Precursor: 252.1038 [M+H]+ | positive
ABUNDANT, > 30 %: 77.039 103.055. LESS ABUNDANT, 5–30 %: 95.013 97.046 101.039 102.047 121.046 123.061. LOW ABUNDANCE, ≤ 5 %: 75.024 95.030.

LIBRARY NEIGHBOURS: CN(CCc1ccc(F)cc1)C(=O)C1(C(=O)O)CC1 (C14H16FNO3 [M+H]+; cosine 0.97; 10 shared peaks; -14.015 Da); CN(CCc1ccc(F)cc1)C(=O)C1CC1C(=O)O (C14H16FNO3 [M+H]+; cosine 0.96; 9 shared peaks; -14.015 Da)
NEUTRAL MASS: 251.0958
FORMULA: C13H14FNO3
SMILES: O=C(O)C1(C(=O)NCCc2ccccc2F)CC1
NAME: 1-{[2-(2-fluorophenyl)ethyl]carbamoyl}cyclopropane-1-carboxylic acid
INSTRUMENT: Bruker timsTOF Pro 2
COLLISION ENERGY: 60 eV
CCS: 151.4
